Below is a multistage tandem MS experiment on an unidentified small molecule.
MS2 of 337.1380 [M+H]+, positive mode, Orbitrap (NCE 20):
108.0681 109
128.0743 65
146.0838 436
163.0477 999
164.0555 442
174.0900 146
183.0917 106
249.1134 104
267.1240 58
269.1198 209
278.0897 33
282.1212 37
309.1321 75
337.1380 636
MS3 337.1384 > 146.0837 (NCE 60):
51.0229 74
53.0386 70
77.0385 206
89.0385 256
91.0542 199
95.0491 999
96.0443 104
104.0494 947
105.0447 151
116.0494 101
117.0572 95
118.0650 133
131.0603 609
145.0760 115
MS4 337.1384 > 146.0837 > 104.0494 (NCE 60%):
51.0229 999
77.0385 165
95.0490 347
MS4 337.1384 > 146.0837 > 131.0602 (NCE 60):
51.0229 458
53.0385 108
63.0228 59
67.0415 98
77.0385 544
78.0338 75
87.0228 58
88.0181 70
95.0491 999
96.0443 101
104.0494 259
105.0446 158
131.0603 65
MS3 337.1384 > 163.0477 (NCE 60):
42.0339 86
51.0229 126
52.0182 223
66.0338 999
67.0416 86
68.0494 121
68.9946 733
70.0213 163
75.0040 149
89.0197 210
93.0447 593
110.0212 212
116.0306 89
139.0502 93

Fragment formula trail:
C15H16F3N6+ -(C9H10N4)-> C6H6F3N2+
{"formula": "C15H15F3N6", "smiles": "CNc1cccc(-c2cn(Cc3cc(C(F)(F)F)nn3C)nn2)c1"}
